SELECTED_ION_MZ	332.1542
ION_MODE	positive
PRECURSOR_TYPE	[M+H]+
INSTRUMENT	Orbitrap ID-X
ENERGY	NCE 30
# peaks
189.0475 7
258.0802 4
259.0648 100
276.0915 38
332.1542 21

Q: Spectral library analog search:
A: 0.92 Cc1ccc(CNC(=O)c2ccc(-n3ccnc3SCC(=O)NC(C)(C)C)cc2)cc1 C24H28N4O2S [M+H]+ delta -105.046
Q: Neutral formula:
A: C16H21N5OS
Q: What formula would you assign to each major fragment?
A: 276.0915 C12H14N5OS+; 259.0648 C12H11N4OS+; 258.0802 C12H12N5S+
Q: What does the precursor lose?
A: C4H8 (butene) to 276.0915
Q: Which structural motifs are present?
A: amide; aniline nitrogen; thioether; benzene ring
Q: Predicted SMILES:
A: CC(C)(C)NC(=O)CSc1nnc2n1CCN2c1ccccc1
